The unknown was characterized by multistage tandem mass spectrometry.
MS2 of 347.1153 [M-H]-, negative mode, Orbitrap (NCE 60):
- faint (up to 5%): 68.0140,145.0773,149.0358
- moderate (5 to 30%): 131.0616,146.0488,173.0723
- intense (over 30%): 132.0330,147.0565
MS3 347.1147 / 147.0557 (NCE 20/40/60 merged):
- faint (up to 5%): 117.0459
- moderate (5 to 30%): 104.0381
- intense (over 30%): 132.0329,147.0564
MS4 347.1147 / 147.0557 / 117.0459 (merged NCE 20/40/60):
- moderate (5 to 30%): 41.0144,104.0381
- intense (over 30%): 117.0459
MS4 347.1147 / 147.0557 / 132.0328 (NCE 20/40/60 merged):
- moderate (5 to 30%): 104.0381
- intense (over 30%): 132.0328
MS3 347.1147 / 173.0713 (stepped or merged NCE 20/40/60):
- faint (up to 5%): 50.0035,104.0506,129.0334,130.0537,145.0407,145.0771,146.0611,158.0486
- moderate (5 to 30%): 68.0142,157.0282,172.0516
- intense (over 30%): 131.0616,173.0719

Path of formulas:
C19H15N4O3-, minus C11H8N2O2 gives C8H7N2O-, minus CH2O gives C7H5N2-
C19H15N4O3-, minus C11H8N2O2 gives C8H7N2O-, minus CH3 gives C7H4N2O-
C19H15N4O3-, minus C9H6N2O2 gives C10H9N2O-
- Deduce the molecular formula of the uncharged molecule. C19H16N4O3
- Which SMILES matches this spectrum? Cc1ccc(NC(=O)c2ccc3[nH]c(=O)n(C)c3c2)cc1-c1ncco1
